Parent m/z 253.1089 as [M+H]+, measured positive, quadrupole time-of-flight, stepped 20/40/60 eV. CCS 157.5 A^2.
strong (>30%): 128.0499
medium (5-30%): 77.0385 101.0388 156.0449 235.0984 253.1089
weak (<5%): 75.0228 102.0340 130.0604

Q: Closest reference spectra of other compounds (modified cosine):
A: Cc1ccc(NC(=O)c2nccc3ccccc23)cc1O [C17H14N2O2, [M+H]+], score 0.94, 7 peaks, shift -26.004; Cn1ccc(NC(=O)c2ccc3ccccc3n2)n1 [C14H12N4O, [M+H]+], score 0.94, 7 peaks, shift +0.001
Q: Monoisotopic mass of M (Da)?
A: 252.1011
Q: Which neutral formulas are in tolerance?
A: C14H12N4O (+2.0 ppm), C12H17N2O2P (-4.5 ppm), C10H20O5S (-6.0 ppm), C8H14F2N4O3 (-7.0 ppm), C9H18FN2O3P (-9.1 ppm); 16 CHNOPSFCl formulas within 10 ppm
Q: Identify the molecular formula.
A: C14H12N4O
Q: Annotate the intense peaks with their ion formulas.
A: 235.0984 C14H11N4+; 156.0449 C10H6NO+; 128.0499 C9H6N+; 77.0385 C6H5+
Q: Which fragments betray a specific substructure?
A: 77.0385 = phenyl
Q: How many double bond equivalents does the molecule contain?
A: 11
Q: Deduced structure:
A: [nH]1cc(C)c(NC(=O)c2ccc3ccccc3n2)n1
